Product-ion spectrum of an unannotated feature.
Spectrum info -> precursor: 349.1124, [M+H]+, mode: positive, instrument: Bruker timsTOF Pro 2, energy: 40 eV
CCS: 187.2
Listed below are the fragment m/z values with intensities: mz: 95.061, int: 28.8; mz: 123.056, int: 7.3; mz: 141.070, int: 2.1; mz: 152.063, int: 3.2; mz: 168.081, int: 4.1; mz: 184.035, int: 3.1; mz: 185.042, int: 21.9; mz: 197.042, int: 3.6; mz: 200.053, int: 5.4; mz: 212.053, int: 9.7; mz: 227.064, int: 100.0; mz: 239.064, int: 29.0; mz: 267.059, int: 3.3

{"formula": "C19H16N4OS", "smiles": "Cc1cnn(CC(=O)Nc2nc(-c3ccc4ccccc4c3)cs2)c1"}
